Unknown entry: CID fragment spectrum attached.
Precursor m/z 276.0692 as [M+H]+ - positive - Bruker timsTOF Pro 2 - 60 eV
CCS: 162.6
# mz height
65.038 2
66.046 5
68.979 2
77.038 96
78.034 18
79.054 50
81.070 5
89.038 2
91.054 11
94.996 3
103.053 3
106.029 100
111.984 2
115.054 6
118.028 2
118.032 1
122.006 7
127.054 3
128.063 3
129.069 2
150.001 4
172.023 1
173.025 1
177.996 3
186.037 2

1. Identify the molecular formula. C14H13NO3S
2. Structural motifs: ester, furan, thiazole
3. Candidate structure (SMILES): O=C(OC1(C2CC2)CC1)c1csc(-c2ccco2)n1
